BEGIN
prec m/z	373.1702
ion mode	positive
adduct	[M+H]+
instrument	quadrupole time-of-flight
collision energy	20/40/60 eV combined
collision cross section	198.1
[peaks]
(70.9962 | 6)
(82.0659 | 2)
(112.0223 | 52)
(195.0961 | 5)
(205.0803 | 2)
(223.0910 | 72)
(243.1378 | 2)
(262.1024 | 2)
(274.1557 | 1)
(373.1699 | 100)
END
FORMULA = C19H24N4O2S
NAME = N-(4-acetamidophenyl)-1-[(2-methyl-1,3-thiazol-4-yl)methyl]piperidine-4-carboxamide
SMILES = C1(C(=O)Nc2ccc(NC(C)=O)cc2)CCN(Cc2csc(C)n2)CC1
